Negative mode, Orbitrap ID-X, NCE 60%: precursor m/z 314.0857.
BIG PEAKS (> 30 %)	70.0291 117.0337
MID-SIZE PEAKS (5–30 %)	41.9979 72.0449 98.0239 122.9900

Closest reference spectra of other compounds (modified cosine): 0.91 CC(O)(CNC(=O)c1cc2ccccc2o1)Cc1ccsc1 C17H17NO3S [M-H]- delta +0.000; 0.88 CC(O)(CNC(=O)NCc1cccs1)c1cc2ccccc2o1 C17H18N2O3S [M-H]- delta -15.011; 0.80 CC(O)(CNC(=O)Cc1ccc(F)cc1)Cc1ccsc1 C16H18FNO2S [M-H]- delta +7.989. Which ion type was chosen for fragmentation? [M-H]-. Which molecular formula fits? C17H17NO3S. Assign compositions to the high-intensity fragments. 72.0449 C3H6NO-, 41.9979 CNO-. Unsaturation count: 10. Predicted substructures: amide; alcohol; benzene ring; furan; thiophene. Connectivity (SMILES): CC(O)(CNC(=O)Cc1ccsc1)c1cc2ccccc2o1.
